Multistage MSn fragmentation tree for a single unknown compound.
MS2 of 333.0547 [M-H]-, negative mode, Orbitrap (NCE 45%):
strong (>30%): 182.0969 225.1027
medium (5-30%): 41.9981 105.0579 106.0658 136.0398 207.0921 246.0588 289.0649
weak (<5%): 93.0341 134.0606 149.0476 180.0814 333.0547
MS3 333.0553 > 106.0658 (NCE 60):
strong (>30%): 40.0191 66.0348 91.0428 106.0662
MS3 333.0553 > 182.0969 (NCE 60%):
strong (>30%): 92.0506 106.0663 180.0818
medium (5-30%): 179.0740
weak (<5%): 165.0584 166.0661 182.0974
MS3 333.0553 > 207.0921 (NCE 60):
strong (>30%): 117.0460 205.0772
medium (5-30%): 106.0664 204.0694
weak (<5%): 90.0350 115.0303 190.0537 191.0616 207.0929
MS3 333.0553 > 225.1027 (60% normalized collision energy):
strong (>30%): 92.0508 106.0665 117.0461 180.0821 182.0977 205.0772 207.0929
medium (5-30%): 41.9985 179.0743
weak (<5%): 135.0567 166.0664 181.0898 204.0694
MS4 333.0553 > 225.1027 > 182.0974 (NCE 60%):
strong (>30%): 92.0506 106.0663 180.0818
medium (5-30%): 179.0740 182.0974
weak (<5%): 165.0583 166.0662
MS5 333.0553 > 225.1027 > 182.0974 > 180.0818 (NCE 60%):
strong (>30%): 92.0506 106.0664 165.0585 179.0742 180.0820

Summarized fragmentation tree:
C15H13N2O5S- -(C8H5NO5S)-> C7H8N-
Which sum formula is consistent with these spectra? C15H14N2O5S. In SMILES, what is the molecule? Cc1cc(NS(=O)(=O)c2ccc(C(N)=O)cc2)ccc1C(=O)O.
